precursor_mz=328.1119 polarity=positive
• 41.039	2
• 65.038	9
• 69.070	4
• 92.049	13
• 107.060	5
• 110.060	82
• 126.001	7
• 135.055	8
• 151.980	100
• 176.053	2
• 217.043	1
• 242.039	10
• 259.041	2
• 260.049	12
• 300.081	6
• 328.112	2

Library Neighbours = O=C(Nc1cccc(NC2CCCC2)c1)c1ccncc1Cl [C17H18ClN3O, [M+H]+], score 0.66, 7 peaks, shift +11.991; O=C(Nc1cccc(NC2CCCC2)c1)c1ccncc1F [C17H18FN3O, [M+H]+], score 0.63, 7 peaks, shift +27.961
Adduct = [M+H]+
Formula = C17H17N3O2S
Fragments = 300.081 C15H14N3O2S+; 260.049 C12H10N3O2S+; 242.039 C12H8N3OS+; 151.980 C6H2NO2S+; 92.049 C6H6N+
Neutral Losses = C2H4 (ethylene) to 300.081
Groups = pyridine, thiophene, pyrimidine
Smiles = O=c1c2sccc2n(CC2CCC2)c(=O)n1Cc1ccccn1
Instrument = Orbitrap ID-X
Collision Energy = NCE 60%
